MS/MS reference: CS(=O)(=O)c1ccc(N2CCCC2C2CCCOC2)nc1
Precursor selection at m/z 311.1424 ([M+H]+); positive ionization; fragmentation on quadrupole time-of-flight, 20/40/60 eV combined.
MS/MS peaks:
BIG PEAKS (> 30 %) at m/z 225.0700; 311.1428.
MID-SIZE PEAKS (5–30 %) at m/z 106.0529; 146.0845; 173.1082; 185.0388; 232.1576.
SMALL PEAKS (≤ 5 %) at m/z 120.0685; 131.0609; 145.0764; 199.0542; 227.0675.
CCS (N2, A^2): 173.2
